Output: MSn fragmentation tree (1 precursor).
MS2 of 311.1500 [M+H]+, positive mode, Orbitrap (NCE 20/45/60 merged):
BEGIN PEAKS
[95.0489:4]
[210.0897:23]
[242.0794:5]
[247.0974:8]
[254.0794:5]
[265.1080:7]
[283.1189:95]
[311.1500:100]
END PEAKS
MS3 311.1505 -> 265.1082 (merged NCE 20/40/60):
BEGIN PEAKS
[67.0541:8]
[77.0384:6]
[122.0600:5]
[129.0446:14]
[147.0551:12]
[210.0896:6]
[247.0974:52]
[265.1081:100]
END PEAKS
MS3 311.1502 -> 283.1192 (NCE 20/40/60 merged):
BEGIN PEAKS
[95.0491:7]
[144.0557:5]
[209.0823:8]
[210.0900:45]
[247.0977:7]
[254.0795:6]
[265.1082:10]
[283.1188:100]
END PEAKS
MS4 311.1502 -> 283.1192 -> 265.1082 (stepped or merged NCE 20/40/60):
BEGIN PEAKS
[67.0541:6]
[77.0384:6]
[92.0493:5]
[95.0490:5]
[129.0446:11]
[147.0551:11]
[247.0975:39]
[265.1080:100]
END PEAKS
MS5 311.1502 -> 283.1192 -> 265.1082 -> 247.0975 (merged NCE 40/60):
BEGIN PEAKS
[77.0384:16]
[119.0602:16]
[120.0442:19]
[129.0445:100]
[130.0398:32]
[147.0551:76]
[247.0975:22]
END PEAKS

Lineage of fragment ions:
C17H19N4O2+ -(C2H6O)-> C15H13N4O+
C17H19N4O2+ -(C2H4)-> C15H15N4O2+ -(H2O)-> C15H13N4O+ -(H2O)-> C15H11N4+
Formula	C17H18N4O2
Name	ethyl 2-phenyl-7-propyl[1,2,4]triazolo[1,5-a]pyrimidine-6-carboxylate
Smiles	CCCc1c(C(=O)OCC)cnc2nc(-c3ccccc3)nn12
